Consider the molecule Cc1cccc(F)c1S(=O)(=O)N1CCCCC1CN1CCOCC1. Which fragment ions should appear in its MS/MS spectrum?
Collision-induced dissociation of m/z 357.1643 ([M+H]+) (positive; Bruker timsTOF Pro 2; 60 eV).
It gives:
strong (>30%): 109.046 [C7H6F+]
medium (5-30%): 100.077 [C5H10NO+] 173.007 [C7H6FO2S+] 83.031 137.052 126.092 [C7H12NO+] 84.082 [C5H10N+]
weak (<5%): 125.041 98.098 [C6H12N+] 96.082 [C6H10N+] 82.066 [C5H8N+]
